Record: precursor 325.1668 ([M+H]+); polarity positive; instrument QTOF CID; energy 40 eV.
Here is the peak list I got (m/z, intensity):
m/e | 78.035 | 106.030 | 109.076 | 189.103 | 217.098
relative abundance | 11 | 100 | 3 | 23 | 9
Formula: C18H20N4O2
Groups: amide, pyridine, piperidine
Smiles: C1CCCC(C(=O)Nc2ncccc2C)N1C(=O)c1cccnc1
